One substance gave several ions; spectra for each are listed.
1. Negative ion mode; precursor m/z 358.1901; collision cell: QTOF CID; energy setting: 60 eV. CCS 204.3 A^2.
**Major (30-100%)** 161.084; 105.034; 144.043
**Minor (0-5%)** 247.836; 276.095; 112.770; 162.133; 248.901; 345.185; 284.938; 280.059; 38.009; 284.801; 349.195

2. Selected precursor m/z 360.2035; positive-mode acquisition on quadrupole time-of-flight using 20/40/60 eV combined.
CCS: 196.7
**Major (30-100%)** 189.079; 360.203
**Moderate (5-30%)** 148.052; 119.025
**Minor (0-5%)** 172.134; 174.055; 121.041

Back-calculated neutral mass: 359.1974 from 358.1901 as [M-H]-; 359.1962 from 360.2035 as [M+H]+.
1. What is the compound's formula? C18H25N5O3
2. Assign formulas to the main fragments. from the [M+H]+ precursor, 189.079 C9H9N4O+; 172.134 C9H18NO2+
3. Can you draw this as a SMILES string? Cc1nn(C)c2ncc(NC(=O)N3CC(C)OC4(CCOCC4)C3)cc12
